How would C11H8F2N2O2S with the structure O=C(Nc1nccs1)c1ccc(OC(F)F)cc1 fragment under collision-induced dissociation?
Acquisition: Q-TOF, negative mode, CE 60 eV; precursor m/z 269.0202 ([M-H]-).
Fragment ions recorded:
[65.015, 75]
[97.995, 301] C3H2N2S-
[100.019, 91] C7H2N-
[115.030, 69]
[117.022, 153] C7H3NO-
[120.026, 24] C7H3FN-
[123.026, 999] C7H4FO-
[143.025, 423]
[144.032, 767]
[148.021, 164] C8H3FNO-
[163.031, 83]
[191.026, 190]
[211.034, 52]
CCS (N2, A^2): 154.2
